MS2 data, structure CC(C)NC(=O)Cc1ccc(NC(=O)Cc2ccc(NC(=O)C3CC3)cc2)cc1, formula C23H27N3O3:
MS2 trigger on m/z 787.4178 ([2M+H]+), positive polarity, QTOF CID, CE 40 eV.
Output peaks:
≤ 5 %: 106.066 [C7H8N+]; 261.159; 307.144 [C19H19N2O2+] | 5–30 %: 193.134 [C11H17N2O+] | > 30 %: 326.187 [C19H24N3O2+]; 394.213 [C23H28N3O3+]
CCS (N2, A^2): 271.2
